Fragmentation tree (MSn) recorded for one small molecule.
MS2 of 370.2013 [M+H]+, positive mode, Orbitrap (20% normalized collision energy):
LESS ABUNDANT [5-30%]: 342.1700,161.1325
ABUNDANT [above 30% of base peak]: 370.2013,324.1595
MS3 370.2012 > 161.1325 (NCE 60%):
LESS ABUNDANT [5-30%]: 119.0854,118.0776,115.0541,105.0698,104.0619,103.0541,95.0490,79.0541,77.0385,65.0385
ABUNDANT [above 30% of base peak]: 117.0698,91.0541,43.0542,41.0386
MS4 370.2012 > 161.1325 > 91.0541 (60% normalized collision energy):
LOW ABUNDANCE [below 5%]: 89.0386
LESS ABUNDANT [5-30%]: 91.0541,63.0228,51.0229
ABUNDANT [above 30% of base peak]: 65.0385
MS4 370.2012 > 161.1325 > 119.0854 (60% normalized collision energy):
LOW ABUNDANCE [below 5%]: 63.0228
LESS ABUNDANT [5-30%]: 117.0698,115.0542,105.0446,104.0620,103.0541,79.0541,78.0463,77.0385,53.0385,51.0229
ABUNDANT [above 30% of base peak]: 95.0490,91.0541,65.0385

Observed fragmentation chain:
C22H28NO4+ -(C10H11NO4)-> C12H17+ -(C5H10)-> C7H7+
C22H28NO4+ -(C10H11NO4)-> C12H17+ -(C3H6)-> C9H11+
Composition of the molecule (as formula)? C22H27NO4
Enter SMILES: CCOC(=O)c1cc(NC(=O)C(C)c2ccc(CC(C)C)cc2)ccc1O
